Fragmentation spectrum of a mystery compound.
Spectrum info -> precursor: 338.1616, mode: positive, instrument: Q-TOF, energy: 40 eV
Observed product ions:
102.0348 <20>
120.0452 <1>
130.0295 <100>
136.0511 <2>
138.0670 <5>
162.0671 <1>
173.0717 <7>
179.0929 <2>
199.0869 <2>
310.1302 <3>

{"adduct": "[M+H]+", "formula": "C18H19N5O2", "smiles": "CCOc1ccnc(N2CCN(C(=O)c3ccc(C#N)cc3)CC2)n1"}
